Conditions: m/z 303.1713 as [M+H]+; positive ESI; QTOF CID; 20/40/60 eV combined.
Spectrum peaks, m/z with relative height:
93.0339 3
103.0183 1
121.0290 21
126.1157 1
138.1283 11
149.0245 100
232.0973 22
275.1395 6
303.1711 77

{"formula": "C17H22N2O3", "smiles": "CC1C(N2CCCC2)CCN1C(=O)c1ccc(C(=O)O)cc1"}
